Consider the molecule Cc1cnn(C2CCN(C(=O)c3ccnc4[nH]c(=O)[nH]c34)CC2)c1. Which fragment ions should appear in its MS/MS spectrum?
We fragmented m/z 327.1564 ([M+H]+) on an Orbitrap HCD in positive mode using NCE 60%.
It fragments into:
56.0495, 24 "C3H6N+";
83.0602, 18 "C4H7N2+";
84.0807, 100 "C5H10N+";
106.0399, 49 "C5H4N3+";
107.0239, 21;
152.0453, 28;
162.0297, 59 "C7H4N3O2+";
180.0403, 79
